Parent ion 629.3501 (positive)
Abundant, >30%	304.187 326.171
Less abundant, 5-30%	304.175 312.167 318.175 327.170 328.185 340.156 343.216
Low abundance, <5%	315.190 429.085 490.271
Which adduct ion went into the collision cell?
[2M+Na]+
What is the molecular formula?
C14H21N7O
Instrument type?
Bruker timsTOF Pro 2
Collision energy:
20/40 eV combined
Collision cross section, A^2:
237.1
